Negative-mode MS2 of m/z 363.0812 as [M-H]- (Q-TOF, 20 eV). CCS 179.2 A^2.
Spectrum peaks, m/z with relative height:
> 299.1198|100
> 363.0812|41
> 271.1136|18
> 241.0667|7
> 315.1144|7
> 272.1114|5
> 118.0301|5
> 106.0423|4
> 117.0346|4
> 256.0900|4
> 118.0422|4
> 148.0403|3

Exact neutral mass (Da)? 364.0893
What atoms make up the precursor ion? C17H16FN2O4S-
Assign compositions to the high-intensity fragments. 118.0301 C7H4NO-, 117.0346 C8H5O-, 106.0423 C7H6O-
Annotate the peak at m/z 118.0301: C7H4NO-
Determine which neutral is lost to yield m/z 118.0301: C10H12FNO3S
So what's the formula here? C17H17FN2O4S
Compute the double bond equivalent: 10
List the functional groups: methoxy, sulfonamide, benzene ring, aryl fluoride
Report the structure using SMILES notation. N(C(C)c1ccc(OC)c(F)c1)S(=O)(=O)Cc1noc2ccccc12
